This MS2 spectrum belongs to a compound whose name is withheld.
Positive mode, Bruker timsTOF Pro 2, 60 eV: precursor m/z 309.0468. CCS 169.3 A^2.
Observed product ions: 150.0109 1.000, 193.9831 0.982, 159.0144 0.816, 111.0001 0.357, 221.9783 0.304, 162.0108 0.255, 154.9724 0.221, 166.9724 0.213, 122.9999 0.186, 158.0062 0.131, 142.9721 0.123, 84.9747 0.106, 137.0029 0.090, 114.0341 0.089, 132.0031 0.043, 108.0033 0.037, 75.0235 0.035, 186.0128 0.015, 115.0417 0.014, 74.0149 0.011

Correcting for [M+H]+, the parent compound comes out at 309.0468 - 1.0073 = 308.0395 Da.
87 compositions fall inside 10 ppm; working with C14H13ClN2O2S (+2.9 ppm; RDBE 9).
Main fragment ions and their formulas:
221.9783 C10H5ClNOS+, loss of morpholine (C4H9NO)
193.9831 C9H5ClNS+, loss of C5H9NO2
159.0144 C9H5NS+, loss of C5H9ClNO2
158.0062 C9H4NS+, loss of C5H10ClNO2
111.0001 C6H4Cl+, loss of C8H10N2O2S
75.0235 C6H3+, loss of C8H11ClN2O2S
Fragment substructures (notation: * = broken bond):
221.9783 *C(=O)c1csc(-c2cccc(Cl)c2)n1
193.9831 *c1csc(-c2cccc(Cl)c2)n1
159.0144 *c1cccc(-c2nc(*)cs2)c1
158.0062 *c1cccc(-c2nc(*)cs2)c1
The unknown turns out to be 4-[2-(3-chlorophenyl)-1,3-thiazole-4-carbonyl]morpholine; its formula is C14H13ClN2O2S and its SMILES is O=C(c1csc(-c2cccc(Cl)c2)n1)N1CCOCC1.
